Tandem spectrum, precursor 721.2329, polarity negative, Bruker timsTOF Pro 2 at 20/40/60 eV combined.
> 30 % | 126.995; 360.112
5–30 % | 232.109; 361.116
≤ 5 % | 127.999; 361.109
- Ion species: [2M-H]-
- Neutral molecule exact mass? 361.1193
- Which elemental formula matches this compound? C18H20ClN3O3
- Report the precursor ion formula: C36H39Cl2N6O6-
- Interpreted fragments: 360.112 C18H19ClN3O3-, 232.109 C12H14N3O2-, 126.995 C6H4ClO-
- Substructures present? amide, benzene ring, pyrazole, aryl chloride
- Write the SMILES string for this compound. c1(Cl)ccccc1OC1CN(C(=O)c2n[nH]c3c2CC(C)OC3C)C1
- Name: rac-3-(2-chlorophenoxy)-1-[(5R,7S)-5,7-dimethyl-1H,4H,5H,7H-pyrano[3,4-c]pyrazole-3-carbonyl]azetidine
